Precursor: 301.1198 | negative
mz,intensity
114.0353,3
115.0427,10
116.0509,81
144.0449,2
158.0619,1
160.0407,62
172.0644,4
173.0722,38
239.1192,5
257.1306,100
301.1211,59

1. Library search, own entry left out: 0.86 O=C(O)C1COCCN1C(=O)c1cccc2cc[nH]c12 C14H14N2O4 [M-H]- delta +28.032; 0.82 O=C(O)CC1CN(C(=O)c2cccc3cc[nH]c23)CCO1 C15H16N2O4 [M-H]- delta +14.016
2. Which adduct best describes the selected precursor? [M-H]-
3. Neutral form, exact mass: 302.1267
4. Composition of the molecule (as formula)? C16H18N2O4
5. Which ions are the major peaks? 257.1306 C15H17N2O2-; 239.1192 C15H15N2O-; 173.0722 C10H9N2O-; 116.0509 C8H6N-; 115.0427 C8H5N-
6. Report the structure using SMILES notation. O=C(O)CN(C(=O)c1cccc2cc[nH]c12)C1CCOCC1
7. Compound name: 2-[1-(1H-indol-7-yl)-N-(oxan-4-yl)formamido]acetic acid
8. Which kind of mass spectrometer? Bruker timsTOF Pro 2
9. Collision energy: stepped 20/40/60 eV
10. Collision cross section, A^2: 170.2
